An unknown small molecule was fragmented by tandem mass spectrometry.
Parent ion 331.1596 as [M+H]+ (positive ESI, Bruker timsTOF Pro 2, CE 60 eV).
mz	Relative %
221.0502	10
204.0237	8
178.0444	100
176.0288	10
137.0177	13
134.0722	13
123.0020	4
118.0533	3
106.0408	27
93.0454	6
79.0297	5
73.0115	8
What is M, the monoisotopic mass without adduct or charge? 330.1514
Ion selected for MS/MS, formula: C17H23N4OS+
What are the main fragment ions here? 221.0502 C9H9N4OS+; 204.0237 C9H6N3OS+; 178.0444 C8H8N3S+; 176.0288 C8H6N3S+; 137.0177 C6H5N2S+
The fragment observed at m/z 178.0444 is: C8H8N3S+
Loss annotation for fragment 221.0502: C8H14
Give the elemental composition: C17H22N4OS
Calc. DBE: 9
functional_groups: amide; thiazole; pyrimidine
Structure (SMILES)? c1(C(=O)NC2CCCCC2CC)sc(-c2ncccn2)nc1C
Annotated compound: N-(2-ethylcyclohexyl)-4-methyl-2-(pyrimidin-2-yl)-1,3-thiazole-5-carboxamide
